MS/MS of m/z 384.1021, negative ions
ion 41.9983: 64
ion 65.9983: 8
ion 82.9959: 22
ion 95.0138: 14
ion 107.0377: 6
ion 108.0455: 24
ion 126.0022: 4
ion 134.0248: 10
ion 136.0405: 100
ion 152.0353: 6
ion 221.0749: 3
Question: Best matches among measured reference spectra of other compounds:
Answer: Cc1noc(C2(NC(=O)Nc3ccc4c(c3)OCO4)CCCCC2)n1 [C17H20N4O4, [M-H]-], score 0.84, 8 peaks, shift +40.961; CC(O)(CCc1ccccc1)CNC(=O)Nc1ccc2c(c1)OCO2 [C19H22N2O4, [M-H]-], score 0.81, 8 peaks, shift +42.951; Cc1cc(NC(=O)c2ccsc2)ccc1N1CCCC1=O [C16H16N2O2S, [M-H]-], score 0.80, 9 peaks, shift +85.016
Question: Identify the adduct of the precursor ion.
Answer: [M-H]-
Question: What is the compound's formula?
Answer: C19H19N3O4S
Question: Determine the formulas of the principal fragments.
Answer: 152.0353 C7H6NO3-, 136.0405 C7H6NO2-, 134.0248 C7H4NO2-, 126.0022 C5H4NOS-, 108.0455 C6H6NO-, 107.0377 C6H5NO-, 82.9959 C4H3S-, 41.9983 CNO-
Question: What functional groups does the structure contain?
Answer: amide; urea; benzene ring; piperidine; pyrrolidine; thiophene
Question: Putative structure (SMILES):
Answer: O=C(NC1CC2CC1N(C(=O)Nc1ccc3c(c1)OCO3)C2)c1cccs1
Question: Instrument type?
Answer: Orbitrap ID-X
Question: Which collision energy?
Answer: NCE 45%
